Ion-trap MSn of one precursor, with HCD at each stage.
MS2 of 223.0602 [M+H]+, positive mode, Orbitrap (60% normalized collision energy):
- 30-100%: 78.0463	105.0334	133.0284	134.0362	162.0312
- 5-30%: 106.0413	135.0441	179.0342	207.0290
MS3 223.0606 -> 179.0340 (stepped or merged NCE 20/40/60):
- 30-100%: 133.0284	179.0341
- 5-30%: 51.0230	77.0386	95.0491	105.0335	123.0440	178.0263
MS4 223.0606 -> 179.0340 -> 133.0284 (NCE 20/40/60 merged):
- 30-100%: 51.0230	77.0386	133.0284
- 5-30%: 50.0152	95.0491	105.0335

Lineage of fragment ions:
C11H11O5+ -(C2H4O)-> C9H7O4+ -(CH2O2)-> C8H5O2+
{"formula": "C11H10O5", "class": "Hydroxycoumarins", "np_class": "Shikimates and Phenylpropanoids / Coumarins", "smiles": "COc1cc2ccc(=O)oc2c(OC)c1O", "name": "Isofraxidin", "reported_from": "Eleutherococcus senticosus, Artemisia minor, among others"}
